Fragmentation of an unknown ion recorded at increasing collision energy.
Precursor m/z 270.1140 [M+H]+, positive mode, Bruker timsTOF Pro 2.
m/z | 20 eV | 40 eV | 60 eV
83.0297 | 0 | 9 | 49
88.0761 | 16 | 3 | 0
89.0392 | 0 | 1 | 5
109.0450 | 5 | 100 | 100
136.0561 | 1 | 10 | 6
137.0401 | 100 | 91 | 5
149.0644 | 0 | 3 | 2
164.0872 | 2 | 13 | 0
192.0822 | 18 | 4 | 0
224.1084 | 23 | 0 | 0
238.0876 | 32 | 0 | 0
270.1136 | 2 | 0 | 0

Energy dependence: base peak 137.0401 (C8H6FO+) at low CE -> 109.0450 (C7H6F+) at high CE.
Question: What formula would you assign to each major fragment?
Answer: 238.0876 C12H13FNO3+; 224.1084 C12H15FNO2+; 192.0822 C11H11FNO+; 164.0872 C10H11FN+; 137.0401 C8H6FO+; 136.0561 C8H7FN+; 109.0450 C7H6F+; 88.0761 C4H10NO+
Question: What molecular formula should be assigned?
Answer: C13H16FNO4
Question: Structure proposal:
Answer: COCC(C)(NC(=O)c1cc(C)cc(F)c1)C(=O)O
